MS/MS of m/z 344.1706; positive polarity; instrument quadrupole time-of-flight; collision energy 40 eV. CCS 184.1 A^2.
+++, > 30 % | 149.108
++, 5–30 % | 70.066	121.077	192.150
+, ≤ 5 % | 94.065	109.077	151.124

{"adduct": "[M+H]+", "formula": "C15H20F3N5O", "smiles": "CCn1cc(C2CCN(Cc3nc(CC(F)(F)F)no3)CC2)cn1", "name": "4-(1-ethyl-1H-pyrazol-4-yl)-1-{[3-(2,2,2-trifluoroethyl)-1,2,4-oxadiazol-5-yl]methyl}piperidine"}
